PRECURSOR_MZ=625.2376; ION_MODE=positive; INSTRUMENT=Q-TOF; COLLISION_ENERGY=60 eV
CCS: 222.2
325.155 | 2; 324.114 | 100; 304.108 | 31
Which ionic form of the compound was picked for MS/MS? [2M+Na]+. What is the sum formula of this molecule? C13H17F2N3O3.
